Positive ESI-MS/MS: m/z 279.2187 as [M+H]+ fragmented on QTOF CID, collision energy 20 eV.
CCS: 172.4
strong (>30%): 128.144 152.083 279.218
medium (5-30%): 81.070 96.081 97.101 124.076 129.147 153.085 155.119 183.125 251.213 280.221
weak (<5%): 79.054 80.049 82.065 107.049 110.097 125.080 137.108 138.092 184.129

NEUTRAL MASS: 278.2107
PRECURSOR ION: C15H27N4O+
FRAGMENTS: 183.125 C8H15N4O+, 152.083 C7H10N3O+, 128.144 C8H18N+, 124.076 C7H10NO+, 81.070 C6H9+
FORMULA: C15H26N4O
RDBE: 5
GROUPS: amide
NAME: N-methyl-N-(4-methylcyclohexyl)-5-(1H-1,2,3-triazol-4-yl)pentanamide
SMILES: N(C)(C(=O)CCCCc1c[nH]nn1)C1CCC(C)CC1
